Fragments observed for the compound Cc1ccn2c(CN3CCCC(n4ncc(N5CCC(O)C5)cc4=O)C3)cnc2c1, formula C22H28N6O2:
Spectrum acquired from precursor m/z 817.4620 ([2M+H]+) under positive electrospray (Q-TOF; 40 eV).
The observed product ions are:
145.074,100 145.083,32 146.096,6 99.081,4
